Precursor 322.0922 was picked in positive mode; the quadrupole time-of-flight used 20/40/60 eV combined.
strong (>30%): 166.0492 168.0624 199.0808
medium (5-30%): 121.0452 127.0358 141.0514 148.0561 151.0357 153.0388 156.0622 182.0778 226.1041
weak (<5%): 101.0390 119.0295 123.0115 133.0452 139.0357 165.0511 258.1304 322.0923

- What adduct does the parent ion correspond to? [M+H]+
- What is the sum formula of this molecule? C13H17F2NO4S
- Structure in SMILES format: COCCS(=O)(=O)N1CCOC(c2ccc(F)cc2F)C1
